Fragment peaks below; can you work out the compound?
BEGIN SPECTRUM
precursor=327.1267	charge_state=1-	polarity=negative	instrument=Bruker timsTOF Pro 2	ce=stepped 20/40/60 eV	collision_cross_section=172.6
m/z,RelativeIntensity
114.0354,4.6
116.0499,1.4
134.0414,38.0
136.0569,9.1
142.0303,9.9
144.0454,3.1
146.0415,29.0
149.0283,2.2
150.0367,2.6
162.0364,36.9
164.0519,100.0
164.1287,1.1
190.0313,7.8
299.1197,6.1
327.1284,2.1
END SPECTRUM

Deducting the [M-H]- adduct from the precursor gives 327.1267 + 1.0073 = 328.1340 Da.
Accurate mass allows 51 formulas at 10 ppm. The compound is C17H17FN4O2 (+1.3 ppm, 11 rings plus double bonds).
Main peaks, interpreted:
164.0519 C9H7FNO-, loss of C8H9N3O
162.0364 C9H5FNO-, loss of C8H11N3O
146.0415 C9H5FN-, loss of C8H11N3O2
142.0303 C9H4NO-, loss of C8H12FN3O
134.0414 C8H5FN-, loss of C9H11N3O2
Answer: C17H17FN4O2, C#CCCC1(CCNC(=O)CC2C(=O)Nc3c(F)cccc32)N=N1
The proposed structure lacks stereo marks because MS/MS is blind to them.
